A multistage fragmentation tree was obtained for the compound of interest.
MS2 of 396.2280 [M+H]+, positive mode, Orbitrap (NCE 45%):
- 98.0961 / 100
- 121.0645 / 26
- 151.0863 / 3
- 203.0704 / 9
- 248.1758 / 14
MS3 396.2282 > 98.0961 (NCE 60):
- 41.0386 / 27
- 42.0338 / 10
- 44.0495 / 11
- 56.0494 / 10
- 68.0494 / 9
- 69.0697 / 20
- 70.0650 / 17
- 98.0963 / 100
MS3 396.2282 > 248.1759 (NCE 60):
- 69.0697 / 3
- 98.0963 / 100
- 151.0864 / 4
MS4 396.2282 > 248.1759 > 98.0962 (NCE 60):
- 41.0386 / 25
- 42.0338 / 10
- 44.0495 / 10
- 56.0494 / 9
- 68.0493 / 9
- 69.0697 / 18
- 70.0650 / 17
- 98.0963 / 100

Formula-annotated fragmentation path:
C23H30N3O3+ -(C17H18N2O3)-> C6H12N+
C23H30N3O3+ -(C9H8O2)-> C14H22N3O+ -(C8H10N2O)-> C6H12N+
Formula	C23H29N3O3
Smiles	COc1ccccc1CC(=O)N1CCC(Cn2nc3c(cc2=O)CCCC3)CC1
